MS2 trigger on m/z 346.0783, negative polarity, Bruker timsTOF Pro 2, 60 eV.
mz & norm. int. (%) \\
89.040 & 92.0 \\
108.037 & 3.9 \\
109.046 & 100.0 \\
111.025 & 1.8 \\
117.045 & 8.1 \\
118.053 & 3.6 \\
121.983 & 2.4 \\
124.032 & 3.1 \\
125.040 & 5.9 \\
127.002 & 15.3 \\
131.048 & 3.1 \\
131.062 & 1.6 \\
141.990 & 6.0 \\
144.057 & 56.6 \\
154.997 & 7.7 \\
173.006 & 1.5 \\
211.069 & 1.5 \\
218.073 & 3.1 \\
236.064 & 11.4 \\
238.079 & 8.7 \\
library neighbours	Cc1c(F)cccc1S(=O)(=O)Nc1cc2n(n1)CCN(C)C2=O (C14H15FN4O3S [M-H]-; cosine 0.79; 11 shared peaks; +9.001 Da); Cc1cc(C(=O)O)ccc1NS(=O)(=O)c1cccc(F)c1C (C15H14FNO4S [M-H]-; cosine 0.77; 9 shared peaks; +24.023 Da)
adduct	[M-H]-
neutral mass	347.0852
formula	C15H14FN5O2S
smiles	Cc1ccc(-n2cnnn2)cc1NS(=O)(=O)c1cccc(F)c1C
name	3-fluoro-2-methyl-N-[2-methyl-5-(1H-1,2,3,4-tetrazol-1-yl)phenyl]benzene-1-sulfonamide
